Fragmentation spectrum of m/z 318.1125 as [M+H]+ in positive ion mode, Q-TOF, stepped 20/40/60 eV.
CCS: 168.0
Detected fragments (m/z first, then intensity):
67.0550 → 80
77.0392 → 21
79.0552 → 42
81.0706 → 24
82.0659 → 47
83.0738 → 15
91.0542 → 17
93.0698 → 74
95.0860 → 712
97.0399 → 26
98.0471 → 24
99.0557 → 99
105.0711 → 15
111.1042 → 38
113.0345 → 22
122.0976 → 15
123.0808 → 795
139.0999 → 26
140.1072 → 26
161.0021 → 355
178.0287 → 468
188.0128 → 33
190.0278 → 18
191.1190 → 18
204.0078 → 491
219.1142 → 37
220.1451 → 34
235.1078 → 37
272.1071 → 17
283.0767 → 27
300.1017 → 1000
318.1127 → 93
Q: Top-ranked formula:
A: C12H19N3O5S
Q: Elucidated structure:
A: Cc1onc(N)c1S(=O)(=O)NC1CCCCCC1C(=O)O
